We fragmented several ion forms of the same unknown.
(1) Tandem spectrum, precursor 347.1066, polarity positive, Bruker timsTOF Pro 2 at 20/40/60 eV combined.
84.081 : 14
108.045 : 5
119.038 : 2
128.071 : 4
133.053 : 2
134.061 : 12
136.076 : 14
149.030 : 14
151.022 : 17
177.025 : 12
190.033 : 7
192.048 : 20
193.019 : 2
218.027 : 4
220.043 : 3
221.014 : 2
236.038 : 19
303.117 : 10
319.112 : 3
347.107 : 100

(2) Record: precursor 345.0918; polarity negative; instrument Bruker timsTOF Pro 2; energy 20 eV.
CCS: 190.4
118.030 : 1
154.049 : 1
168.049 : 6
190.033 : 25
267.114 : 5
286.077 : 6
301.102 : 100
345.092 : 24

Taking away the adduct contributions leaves 346.0993 from 347.1066 as [M+H]+, 346.0991 from 345.0918 as [M-H]-.
Formula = C17H18N2O4S
Fragments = from the [M+H]+ precursor, 303.117 C16H19N2O2S+; 192.048 C10H10NOS+; 177.025 C9H7NOS+; 149.030 C8H7NS+; 84.081 C5H10N+
Smiles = COc1ccc(-c2ncc(C(=O)N3CCCCC3C(=O)O)s2)cc1
